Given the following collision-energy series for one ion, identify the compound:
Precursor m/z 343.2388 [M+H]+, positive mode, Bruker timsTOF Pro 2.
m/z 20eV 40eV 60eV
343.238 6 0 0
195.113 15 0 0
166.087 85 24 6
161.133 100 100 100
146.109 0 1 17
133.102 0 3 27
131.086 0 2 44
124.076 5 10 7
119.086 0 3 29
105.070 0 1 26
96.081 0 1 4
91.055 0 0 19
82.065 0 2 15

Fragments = 195.113 C10H15N2O2+; 166.087 C9H12NO2+; 161.133 C12H17+; 146.109 C11H14+; 133.102 C10H13+; 131.086 C10H11+; 91.055 C7H7+; 82.065 C5H8N+
Formula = C21H30N2O2
Smiles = Cc1noc(C)c1C(C)CC(=O)NCc1c(C)c(C)c(C)c(C)c1C
